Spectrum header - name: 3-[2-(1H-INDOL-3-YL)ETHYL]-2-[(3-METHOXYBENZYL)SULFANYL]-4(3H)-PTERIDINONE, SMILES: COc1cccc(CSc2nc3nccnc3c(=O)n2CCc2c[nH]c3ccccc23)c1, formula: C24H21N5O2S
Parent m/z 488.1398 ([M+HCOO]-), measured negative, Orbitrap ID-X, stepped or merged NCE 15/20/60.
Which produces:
(299.060, 27) <C14H11N4O2S->, (153.037, 999), (138.014, 246), (44.998, 97).
